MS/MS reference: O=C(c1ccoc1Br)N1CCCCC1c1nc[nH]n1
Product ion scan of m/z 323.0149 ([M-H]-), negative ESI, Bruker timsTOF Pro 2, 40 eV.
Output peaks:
strong (>30%): 78.9197 [Br-]
medium (5-30%): 134.0719 [C7H8N3-] 144.9292 [C4H2BrO-] 177.0785 [C8H9N4O-]
weak (<5%): 107.0486 118.0410 [C6H4N3-]
